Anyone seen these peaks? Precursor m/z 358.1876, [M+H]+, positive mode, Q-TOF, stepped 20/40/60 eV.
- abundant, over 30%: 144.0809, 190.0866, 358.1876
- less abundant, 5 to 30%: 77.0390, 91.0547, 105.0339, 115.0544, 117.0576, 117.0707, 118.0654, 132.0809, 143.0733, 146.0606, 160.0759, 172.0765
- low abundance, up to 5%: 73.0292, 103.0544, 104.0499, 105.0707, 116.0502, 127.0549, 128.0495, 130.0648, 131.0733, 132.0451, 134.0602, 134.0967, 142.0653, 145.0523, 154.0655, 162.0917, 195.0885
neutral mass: 357.1801
precursor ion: C18H24N5O3+
fragments: 190.0866 C11H12NO2+; 160.0759 C10H10NO+; 144.0809 C10H10N+; 132.0809 C9H10N+; 105.0339 C7H5O+
diagnostic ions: 105.0339 = benzoyl
formula: C18H23N5O3
rdbe: 10
groups: amide, aniline nitrogen, benzene ring, morpholine
smiles: Cc1n[nH]c(C2CN(C(=O)c3ccccc3N3CCOCC3)CCO2)n1
